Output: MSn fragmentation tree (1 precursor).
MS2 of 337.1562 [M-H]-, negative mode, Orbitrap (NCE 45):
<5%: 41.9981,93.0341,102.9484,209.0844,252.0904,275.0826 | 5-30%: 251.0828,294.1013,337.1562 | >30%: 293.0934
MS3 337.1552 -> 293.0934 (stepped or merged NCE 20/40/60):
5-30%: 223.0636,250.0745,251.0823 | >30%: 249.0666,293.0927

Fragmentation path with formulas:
C20H21N2O3- -(C3H8)-> C17H13N2O3-
- Molecular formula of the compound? C20H22N2O3
- Any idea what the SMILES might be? CC(=O)N1CCc2ccc(NC(=O)c3ccc(OC(C)C)cc3)cc21
